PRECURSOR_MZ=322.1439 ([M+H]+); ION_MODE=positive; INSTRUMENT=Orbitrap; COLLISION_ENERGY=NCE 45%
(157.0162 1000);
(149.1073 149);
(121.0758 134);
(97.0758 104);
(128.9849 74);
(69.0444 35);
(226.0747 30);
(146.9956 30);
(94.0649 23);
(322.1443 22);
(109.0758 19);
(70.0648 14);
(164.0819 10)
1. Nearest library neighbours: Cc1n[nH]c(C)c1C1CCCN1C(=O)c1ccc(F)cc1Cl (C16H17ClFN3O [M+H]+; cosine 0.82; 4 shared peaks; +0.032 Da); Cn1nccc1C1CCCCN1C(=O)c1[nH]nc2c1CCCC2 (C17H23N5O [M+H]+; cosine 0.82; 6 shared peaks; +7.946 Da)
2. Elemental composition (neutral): C15H20ClN5O
3. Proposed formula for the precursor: C15H21ClN5O+
4. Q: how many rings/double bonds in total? 8
5. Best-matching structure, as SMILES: CCn1nccc1C1CCCN1C(=O)c1c(Cl)cnn1CC
6. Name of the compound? 5-[1-(4-CHLORO-1-ETHYL-1H-PYRAZOLE-5-CARBONYL)PYRROLIDIN-2-YL]-1-ETHYL-1H-PYRAZOLE
